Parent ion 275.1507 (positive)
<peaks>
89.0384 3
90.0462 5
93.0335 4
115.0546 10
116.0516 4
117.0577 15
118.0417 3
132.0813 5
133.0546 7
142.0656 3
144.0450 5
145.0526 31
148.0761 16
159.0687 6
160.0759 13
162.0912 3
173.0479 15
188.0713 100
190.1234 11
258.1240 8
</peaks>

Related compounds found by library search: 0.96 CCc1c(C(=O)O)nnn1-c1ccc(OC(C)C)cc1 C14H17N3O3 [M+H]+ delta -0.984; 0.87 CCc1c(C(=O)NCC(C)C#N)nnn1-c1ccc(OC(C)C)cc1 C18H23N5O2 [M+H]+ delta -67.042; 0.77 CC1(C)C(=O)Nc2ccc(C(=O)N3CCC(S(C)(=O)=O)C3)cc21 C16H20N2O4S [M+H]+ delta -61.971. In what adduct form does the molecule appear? [M+H]+. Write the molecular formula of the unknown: C14H18N4O2. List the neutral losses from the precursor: H3N (ammonia) to 258.1240. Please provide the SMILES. CCc1c(C(N)=O)nnn1-c1ccc(OC(C)C)cc1. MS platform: Bruker timsTOF Pro 2. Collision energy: stepped 20/40/60 eV. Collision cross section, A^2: 168.0.
